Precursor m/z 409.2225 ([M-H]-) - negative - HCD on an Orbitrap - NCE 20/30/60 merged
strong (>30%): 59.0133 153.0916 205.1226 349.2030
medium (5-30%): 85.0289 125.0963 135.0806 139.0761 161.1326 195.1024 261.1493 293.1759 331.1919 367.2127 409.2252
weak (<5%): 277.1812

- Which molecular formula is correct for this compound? C22H34O7
- Pathway, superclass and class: Terpenoids; Diterpenoids
- Does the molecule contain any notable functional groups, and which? ester, ketone, alcohol
- Canonical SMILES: C=CC1(C)CC(=O)C2(O)C(C)(O1)C(O)C(OC(C)=O)C1C(C)(C)CCC(O)C12C
- Which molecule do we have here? Isoforskolin
- Has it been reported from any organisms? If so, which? Excoecaria cochinchinensis
